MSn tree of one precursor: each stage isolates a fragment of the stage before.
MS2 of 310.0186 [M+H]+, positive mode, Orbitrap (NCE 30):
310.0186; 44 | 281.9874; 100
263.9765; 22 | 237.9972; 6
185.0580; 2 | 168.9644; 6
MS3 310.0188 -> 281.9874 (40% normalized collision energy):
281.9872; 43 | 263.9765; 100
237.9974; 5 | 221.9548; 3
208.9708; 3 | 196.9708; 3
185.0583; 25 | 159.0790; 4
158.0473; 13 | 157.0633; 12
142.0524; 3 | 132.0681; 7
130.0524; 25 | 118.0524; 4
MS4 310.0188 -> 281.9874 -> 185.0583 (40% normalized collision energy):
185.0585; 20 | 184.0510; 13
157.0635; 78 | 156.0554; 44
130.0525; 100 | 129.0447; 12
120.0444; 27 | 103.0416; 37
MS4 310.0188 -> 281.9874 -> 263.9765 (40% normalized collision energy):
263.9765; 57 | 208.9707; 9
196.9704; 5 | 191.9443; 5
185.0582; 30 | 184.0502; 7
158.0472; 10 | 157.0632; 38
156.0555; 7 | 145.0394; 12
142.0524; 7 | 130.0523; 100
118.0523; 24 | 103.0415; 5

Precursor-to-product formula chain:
C12H13BrN3O2+ -(C2H4)-> C10H9BrN3O2+ -(BrH2O)-> C10H7N3O+
C12H13BrN3O2+ -(C2H4)-> C10H9BrN3O2+ -(H2O)-> C10H7BrN3O+
Question: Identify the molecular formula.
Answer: C12H12BrN3O2
Question: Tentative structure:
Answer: CCOC(=O)c1cnn(-c2cccc(Br)c2)c1N
